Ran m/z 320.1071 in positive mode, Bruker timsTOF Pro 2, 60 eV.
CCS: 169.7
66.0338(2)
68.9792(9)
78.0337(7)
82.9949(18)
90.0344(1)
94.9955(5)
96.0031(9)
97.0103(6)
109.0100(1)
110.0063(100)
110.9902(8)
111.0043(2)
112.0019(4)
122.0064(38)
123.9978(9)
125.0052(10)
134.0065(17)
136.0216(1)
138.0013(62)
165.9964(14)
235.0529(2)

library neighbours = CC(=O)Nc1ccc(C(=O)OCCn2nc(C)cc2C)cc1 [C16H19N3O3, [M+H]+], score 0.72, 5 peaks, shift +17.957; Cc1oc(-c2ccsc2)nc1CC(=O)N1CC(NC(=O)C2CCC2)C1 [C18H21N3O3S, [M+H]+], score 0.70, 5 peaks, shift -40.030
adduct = [M+H-CH3OH]+
formula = C16H21N3O4S
precursor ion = C15H18N3O3S+
fragments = 165.9964 C7H4NO2S+; 138.0013 C6H4NOS+; 134.0065 C7H4NS+; 125.0052 C6H5OS+; 122.0064 C6H4NS+; 110.0063 C5H4NS+; 96.0031 C5H4S+; 82.9949 C4H3S+
rdbe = 8
smiles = COCc1ccsc1C(=O)N1CCOCC1c1nnc(C(C)C)o1
